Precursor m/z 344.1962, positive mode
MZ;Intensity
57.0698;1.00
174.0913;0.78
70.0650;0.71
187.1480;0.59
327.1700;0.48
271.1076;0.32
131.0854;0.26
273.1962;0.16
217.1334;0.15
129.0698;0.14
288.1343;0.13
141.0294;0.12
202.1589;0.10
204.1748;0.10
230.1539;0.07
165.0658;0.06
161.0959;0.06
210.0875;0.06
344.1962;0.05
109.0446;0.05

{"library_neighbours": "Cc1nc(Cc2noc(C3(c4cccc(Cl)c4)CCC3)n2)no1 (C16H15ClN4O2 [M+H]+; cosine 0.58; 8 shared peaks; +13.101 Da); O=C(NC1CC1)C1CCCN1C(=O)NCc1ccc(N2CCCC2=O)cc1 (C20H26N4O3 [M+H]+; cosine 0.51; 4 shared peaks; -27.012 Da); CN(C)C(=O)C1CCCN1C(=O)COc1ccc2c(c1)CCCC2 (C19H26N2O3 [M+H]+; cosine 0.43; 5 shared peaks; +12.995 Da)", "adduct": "[M+H]+", "formula": "C19H25N3O3", "smiles": "CC(C)(C)c1ccc(C2CCCN2C(=O)CC2NC(=O)NC2=O)cc1", "instrument": "Orbitrap ID-X", "collision_energy": "30% (normalized)"}
